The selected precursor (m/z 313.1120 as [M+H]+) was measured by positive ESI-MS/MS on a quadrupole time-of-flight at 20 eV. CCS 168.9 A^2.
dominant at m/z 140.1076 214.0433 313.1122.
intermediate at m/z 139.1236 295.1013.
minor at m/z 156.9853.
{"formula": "C15H18ClFN2O2", "smiles": "C1CCN(C(C)CNC(=O)c2cccc(F)c2Cl)C(=O)C1"}
